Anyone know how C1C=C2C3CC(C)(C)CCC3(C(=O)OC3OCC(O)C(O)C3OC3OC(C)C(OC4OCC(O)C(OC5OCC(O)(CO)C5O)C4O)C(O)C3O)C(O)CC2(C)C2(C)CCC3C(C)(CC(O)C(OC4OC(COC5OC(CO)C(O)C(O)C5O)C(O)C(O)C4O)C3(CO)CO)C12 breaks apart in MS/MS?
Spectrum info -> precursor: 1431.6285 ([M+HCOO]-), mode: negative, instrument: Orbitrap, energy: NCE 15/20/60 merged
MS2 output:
(85.029,100) "C4H5O2-"
(113.024,89)
(71.013,74) "C3H3O2-"
(101.024,61) "C4H5O3-"
